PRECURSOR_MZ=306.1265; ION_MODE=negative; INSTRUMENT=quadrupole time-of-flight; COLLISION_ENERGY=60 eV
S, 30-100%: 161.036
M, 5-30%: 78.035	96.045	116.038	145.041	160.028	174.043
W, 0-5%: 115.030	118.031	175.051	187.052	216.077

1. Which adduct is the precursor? [M-H]-
2. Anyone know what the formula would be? C15H18FN3O3
3. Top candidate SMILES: O=c1c2ccccc2nc(N2CCC(F)(CO)C2)n1CCO
4. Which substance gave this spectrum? 2-[3-fluoro-3-(hydroxymethyl)pyrrolidin-1-yl]-3-(2-hydroxyethyl)-3,4-dihydroquinazolin-4-one
